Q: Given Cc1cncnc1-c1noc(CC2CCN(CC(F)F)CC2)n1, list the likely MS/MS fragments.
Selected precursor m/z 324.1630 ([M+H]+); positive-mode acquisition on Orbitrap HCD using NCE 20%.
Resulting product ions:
small peaks (≤ 5 %): 135.0661 [C6H7N4+] / 190.1035 | mid-size peaks (5–30 %): 146.0771 [C7H10F2N+] | big peaks (> 30 %): 324.1631 [C15H20F2N5O+]
